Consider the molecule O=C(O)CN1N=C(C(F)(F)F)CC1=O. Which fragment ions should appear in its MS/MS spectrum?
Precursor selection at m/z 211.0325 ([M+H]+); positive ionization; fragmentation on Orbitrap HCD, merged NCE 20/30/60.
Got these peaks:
89.020 6, 90.015 7 C3H2F2N+, 90.999 7, 117.026 7 C4H3F2N2+, 135.036 6 C4H5F2N2O+, 165.027 100 C5H4F3N2O+, 183.038 15 C5H6F3N2O2+, 211.033 19 C6H6F3N2O3+
